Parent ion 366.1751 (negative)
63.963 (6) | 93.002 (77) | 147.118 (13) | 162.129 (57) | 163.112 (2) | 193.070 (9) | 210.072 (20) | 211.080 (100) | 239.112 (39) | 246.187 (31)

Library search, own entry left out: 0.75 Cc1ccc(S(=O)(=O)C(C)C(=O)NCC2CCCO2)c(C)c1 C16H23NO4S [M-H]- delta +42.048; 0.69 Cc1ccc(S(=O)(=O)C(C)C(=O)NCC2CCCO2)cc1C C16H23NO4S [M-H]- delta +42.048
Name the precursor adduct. [M-H]-
Enter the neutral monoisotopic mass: 367.1817
Formula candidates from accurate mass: C19H29NO4S (+1.8 ppm), C23H21N5 (+7.3 ppm), C19H26FNO5 (+7.8 ppm), C15H25N7O2S (+9.1 ppm); 48 CHNOPSFCl formulas within 10 ppm
Elemental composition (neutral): C19H29NO4S
Fragment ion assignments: 239.112 C13H19O2S-, 211.080 C11H15O2S-, 210.072 C11H14O2S-, 193.070 C11H13OS-, 147.118 C11H15-, 93.002 C2H5O2S-, 63.963 O2S-
SMILES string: S(=O)(=O)(c1cc(C(C)(C)C)ccc1C)C(C)C(=O)NCC1CCCO1
Instrument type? Bruker timsTOF Pro 2
Energy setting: 40 eV
Collision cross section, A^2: 190.2
